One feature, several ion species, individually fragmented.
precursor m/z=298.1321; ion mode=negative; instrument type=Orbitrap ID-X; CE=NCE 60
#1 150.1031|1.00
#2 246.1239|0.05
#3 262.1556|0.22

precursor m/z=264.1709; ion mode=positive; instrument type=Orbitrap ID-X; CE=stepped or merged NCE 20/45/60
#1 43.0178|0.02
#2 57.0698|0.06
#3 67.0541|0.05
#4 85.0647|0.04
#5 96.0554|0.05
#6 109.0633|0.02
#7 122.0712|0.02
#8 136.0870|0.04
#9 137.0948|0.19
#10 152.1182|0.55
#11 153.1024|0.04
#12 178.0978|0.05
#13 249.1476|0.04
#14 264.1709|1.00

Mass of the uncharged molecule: 263.1627 from 298.1321 as [M+Cl]-; 263.1636 from 264.1709 as [M+H]+.
Formula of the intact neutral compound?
C14H21N3O2
Note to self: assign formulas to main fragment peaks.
from the [M+H]+ precursor, 178.0978 C9H12N3O+, 152.1182 C8H14N3+, 137.0948 C7H11N3+, 67.0541 C5H7+, 57.0698 C4H9+
SMILES:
CC(C)(C)c1ncc(NC(=O)C2CCOCC2)cn1
